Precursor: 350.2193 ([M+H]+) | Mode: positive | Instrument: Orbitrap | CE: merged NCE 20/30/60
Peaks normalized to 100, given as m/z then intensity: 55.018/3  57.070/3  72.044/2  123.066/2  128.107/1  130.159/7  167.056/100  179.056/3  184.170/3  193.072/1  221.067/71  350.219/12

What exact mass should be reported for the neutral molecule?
349.2114
Which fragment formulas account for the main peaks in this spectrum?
221.067 C9H9N4O3+, 167.056 C6H7N4O2+, 130.159 C8H20N+, 55.018 C3H3O+
Fragment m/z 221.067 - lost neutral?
C8H19N
Which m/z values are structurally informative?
57.070 = butyl cation
Based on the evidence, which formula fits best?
C17H27N5O3
Anyone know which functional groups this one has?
amide; imidazole; pyrimidine
Molecular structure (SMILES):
CC(C)CN(CC(C)C)C(=O)CCn1c(=O)c2[nH]cnc2n(C)c1=O
